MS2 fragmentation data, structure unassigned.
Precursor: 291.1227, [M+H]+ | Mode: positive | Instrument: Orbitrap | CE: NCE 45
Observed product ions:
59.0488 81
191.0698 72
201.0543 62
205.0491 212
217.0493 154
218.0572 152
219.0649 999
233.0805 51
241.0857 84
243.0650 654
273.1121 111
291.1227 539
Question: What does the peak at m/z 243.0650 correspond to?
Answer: C14H11O4+
Question: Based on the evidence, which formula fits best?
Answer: C16H18O5
Question: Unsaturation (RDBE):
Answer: 8
Question: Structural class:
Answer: Organoheterocyclic compounds / Benzopyrans
Question: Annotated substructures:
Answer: alcohol; methoxy; benzene ring
Question: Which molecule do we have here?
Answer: 5-O-Methylvisamminol
Question: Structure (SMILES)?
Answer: COc1c2c(cc3oc(C)cc(=O)c13)OC(C(C)(C)O)C2
